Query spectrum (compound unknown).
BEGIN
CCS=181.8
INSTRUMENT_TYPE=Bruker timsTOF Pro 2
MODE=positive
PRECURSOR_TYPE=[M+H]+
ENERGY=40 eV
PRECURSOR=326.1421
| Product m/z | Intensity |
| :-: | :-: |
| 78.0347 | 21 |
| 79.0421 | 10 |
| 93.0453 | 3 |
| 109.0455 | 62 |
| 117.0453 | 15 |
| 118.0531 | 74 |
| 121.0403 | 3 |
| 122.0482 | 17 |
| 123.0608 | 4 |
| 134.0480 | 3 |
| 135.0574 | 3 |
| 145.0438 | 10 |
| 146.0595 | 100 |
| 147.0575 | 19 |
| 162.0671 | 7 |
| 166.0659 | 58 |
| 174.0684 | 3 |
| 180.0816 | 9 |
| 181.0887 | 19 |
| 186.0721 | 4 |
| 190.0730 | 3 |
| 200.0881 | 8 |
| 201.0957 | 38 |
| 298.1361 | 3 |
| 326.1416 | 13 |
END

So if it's [M+H]+, the molecule itself is 326.1421 - 1.0073 = 325.1348 Da.
The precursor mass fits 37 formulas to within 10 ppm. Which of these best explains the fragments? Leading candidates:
C14H17F2N5O2 -0.6 ppm, 85%
C9H18ClF2N9 +2.0 ppm, 87%
C17H16FN5O +2.9 ppm, 93%
C9H20FN7O3S +4.9 ppm, 91%
Coverage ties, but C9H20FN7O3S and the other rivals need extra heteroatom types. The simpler C17H16FN5O is right (+2.9 ppm; RDBE 12).
Assigned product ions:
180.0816 C10H11FNO+, loss of C7H6N4
166.0659 C9H9FNO+, loss of C8H8N4
146.0595 C9H8NO+, loss of C8H9FN4
123.0608 C8H8F+, loss of C9H9N5O
109.0455 C7H6F+, loss of C10H11N5O; fluorobenzyl
Identity: N-[2-(4-fluorophenyl)propyl]-5-(1H-1,2,3-triazol-1-yl)pyridine-3-carboxamide, C17H16FN5O, structure CC(CNC(=O)c1cncc(-n2ccnn2)c1)c1ccc(F)cc1.
